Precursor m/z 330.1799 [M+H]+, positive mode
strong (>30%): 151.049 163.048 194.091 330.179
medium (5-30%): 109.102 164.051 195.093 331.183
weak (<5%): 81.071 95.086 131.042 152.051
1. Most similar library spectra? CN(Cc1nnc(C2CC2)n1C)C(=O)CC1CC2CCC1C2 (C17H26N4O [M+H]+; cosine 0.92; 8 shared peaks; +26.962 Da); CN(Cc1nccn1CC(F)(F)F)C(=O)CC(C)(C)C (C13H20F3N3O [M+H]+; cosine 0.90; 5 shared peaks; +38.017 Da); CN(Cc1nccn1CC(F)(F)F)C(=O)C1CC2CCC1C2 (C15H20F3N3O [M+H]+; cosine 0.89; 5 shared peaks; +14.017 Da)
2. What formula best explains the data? C16H22F3N3O
3. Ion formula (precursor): C16H23F3N3O+
4. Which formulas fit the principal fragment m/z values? 194.091 C7H11F3N3+; 163.048 C6H6F3N2+; 151.049 C5H6F3N2+
5. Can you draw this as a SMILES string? CN(Cc1nccn1CC(F)(F)F)C(=O)CC1CC2CCC1C2
6. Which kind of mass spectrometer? Bruker timsTOF Pro 2
7. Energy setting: stepped 20/40/60 eV
